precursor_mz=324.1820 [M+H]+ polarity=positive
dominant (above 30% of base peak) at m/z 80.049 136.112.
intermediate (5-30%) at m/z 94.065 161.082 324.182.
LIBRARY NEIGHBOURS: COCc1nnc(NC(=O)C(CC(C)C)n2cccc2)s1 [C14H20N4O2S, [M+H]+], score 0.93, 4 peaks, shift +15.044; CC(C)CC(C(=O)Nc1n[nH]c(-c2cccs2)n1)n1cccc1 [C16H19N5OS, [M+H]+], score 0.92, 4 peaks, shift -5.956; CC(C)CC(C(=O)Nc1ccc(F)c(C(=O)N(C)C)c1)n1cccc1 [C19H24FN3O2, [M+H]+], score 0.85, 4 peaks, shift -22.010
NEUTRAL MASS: 323.1746
CANDIDATE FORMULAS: C18H21N5O (+0.4 ppm), C10H23ClFN9 (-0.5 ppm), C10H22F5N5O (+0.8 ppm), C15H22FN5O2 (-3.2 ppm); 11 CHNOPSFCl formulas within 5 ppm
FORMULA: C18H21N5O
FRAGMENTS: 136.112 C9H14N+; 94.065 C6H8N+; 80.049 C5H6N+
SMILES: N(C(=O)C(CC(C)C)n1cccc1)c1cccc(-c2ncn[nH]2)c1
INSTRUMENT: Orbitrap ID-X
COLLISION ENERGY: NCE 30
